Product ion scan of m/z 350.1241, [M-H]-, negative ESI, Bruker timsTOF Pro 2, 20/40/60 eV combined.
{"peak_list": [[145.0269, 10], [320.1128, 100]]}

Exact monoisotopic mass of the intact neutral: 351.1307. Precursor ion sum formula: C16H15F3N5O-. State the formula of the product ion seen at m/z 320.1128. C15H13F3N5-. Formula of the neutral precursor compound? C16H16F3N5O. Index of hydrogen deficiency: 10. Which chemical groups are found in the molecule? alcohol; benzene ring; imidazole; pyrimidine; trifluoromethyl. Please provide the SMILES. CCn1cnc2c(NC(CO)c3cccc(C(F)(F)F)c3)ncnc21.
